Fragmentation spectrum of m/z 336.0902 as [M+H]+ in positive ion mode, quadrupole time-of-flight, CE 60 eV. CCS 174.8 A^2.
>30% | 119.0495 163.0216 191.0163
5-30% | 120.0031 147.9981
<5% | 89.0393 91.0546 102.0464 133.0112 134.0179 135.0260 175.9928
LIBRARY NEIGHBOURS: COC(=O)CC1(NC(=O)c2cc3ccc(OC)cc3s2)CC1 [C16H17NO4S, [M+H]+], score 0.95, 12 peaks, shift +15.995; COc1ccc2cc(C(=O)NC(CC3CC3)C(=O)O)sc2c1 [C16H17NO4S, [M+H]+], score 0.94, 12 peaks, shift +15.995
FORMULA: C16H17NO5S
PRECURSOR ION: C16H18NO5S+
FRAGMENTS: 191.0163 C10H7O2S+; 175.9928 C9H4O2S+; 163.0216 C9H7OS+; 147.9981 C8H4OS+; 133.0112 C8H5S+; 120.0031 C7H4S+
GROUPS: carboxylic acid; amide; methoxy; benzene ring; morpholine; thiophene
NAME: 2-[4-(6-methoxy-1-benzothiophene-2-carbonyl)morpholin-3-yl]acetic acid
SMILES: COc1ccc2cc(C(=O)N3CCOCC3CC(=O)O)sc2c1
